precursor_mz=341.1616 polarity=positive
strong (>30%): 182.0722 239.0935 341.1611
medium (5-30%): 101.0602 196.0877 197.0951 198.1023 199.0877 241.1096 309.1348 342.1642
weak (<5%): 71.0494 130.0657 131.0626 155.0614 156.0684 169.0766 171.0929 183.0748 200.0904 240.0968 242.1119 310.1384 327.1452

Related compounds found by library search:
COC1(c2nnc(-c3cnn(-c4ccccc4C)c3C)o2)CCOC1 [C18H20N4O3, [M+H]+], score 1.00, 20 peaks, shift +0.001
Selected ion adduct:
[M+H]+
Neutral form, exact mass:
340.1535
Molecular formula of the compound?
C18H20N4O3
Annotate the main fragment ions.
241.1096 C13H13N4O+; 239.0935 C13H11N4O+; 101.0602 C5H9O2+
Q: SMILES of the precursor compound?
COC1(c2nnc(-c3cnn(-c4cccc(C)c4)c3C)o2)CCOC1
Name:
2-(3-methoxyoxolan-3-yl)-5-[5-methyl-1-(3-methylphenyl)-1H-pyrazol-4-yl]-1,3,4-oxadiazole
Which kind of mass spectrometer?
Bruker timsTOF Pro 2
Collision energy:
stepped 20/40/60 eV
Collision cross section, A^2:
185.1
